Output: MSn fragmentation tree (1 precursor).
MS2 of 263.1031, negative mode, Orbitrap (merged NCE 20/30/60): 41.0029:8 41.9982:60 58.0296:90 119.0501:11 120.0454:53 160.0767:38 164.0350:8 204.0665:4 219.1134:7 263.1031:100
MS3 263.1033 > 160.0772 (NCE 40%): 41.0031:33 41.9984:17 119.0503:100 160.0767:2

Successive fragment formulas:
C13H15N2O4- -(C3H5NO3)-> C10H10NO-
Question: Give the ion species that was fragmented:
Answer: [M-H]-
Question: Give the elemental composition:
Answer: C13H16N2O4
Question: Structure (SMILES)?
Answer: CC(C)(CC(N)=O)NC(=O)c1ccc(C(=O)O)cc1
